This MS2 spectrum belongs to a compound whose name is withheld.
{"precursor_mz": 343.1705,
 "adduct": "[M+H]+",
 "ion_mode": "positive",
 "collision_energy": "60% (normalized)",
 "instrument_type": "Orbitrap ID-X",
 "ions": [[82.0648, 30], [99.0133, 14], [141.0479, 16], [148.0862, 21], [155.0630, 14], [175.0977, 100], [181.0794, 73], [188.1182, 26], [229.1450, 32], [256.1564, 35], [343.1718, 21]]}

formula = C17H22N6S
groups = aniline nitrogen; piperidine; pyrazole; pyrimidine
name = 1-{2,5-dimethylpyrazolo[1,5-a]pyrimidin-7-yl}-4-(5-ethyl-1,3,4-thiadiazol-2-yl)piperidine
smiles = CCc1nnc(C2CCN(c3cc(C)nc4cc(C)nn34)CC2)s1
